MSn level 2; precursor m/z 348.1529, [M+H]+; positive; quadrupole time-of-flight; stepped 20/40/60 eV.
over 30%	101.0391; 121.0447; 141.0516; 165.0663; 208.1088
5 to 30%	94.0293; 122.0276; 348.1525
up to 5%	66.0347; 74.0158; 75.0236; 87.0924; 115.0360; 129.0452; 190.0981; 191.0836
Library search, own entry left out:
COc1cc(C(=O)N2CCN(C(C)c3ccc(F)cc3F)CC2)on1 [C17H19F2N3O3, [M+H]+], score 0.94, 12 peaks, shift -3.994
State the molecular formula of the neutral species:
C18H19F2N3O2
Assign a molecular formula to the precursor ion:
C18H20F2N3O2+
Elucidated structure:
CC(c1ccc(F)cc1F)N1CCN(C(=O)c2cccc(=O)[nH]2)CC1
Compound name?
6-{4-[1-(2,4-difluorophenyl)ethyl]piperazine-1-carbonyl}-1,2-dihydropyridin-2-one
